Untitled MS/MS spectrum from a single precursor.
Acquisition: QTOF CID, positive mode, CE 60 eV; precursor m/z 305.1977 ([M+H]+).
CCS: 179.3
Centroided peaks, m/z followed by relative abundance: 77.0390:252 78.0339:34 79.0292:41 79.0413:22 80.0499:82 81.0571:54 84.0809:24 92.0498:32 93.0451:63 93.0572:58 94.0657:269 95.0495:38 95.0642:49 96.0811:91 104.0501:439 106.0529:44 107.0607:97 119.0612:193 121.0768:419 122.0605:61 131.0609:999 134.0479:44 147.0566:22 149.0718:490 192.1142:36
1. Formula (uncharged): C16H24N4O2
2. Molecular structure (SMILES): CC(C)c1ncncc1C(=O)N1CCOC2CCN(C)CC21
3. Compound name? 5-{6-methyl-octahydro-2H-pyrido[4,3-b][1,4]oxazine-4-carbonyl}-4-(propan-2-yl)pyrimidine
